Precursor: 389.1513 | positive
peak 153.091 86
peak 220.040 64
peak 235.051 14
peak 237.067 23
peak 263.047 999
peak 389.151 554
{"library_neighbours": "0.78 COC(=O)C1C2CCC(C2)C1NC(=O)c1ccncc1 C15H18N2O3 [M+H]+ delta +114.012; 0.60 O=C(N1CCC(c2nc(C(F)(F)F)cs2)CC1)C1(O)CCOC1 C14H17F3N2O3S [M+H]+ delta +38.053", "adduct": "[M+H]+", "candidate_formulas": "C18H23F3N2O2S (+2.0 ppm), C13H18F2N8O4 (+5.5 ppm), C15H27F3N2O2S2 (-6.7 ppm), C18H20F4N2O3 (+7.8 ppm), C17H31ClF2OS2 (-8.4 ppm); 128 CHNOPSFCl formulas within 10 ppm", "formula": "C18H23F3N2O2S", "fragments": "263.047 C10H10F3N2OS+, 220.040 C9H9F3NS+, 153.091 C9H13O2+", "groups": "amide, piperidine, thiazole, trifluoromethyl", "smiles": "O1CCCC(C(=O)N2CCC(c3nc(C(F)(F)F)cs3)CC2)C1C(=C)C", "instrument": "Bruker timsTOF Pro 2", "collision_energy": "20 eV", "ccs": "185.8"}
